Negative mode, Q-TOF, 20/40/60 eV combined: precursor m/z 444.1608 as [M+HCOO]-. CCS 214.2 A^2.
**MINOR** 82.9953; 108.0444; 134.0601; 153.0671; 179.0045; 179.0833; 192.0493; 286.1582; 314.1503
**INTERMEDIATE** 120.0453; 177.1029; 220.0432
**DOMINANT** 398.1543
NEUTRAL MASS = 399.1617
PRECURSOR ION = C22H26N3O5S-
FRAGMENTS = 398.1543 C21H24N3O3S-; 220.0432 C11H10NO2S-; 177.1029 C10H13N2O-
NEUTRAL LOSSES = CH2O2 (formic acid from the adduct) to 398.1543
FORMULA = C21H25N3O3S
RDBE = 11
GROUPS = amide, phenol, aniline nitrogen, benzene ring, piperidine, piperazine, thiophene
SMILES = O=C(C1CCCCN1C(=O)c1cccs1)N1CCN(c2cccc(O)c2)CC1
NAME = 3-{4-[1-(thiophene-2-carbonyl)piperidine-2-carbonyl]piperazin-1-yl}phenol
